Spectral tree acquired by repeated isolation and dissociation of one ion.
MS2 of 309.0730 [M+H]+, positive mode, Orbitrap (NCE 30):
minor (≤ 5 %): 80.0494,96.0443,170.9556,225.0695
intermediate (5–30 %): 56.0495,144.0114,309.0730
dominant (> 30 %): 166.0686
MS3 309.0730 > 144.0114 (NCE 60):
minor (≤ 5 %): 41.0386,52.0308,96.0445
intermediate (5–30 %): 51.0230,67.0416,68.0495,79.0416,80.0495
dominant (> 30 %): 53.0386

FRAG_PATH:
C14H17N2O2S2+ -(C9H11NS)-> C5H6NO2S+
Give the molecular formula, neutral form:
C14H16N2O2S2
Proposed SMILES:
O=S(=O)(c1cccnc1)N1CCC(c2ccsc2)CC1
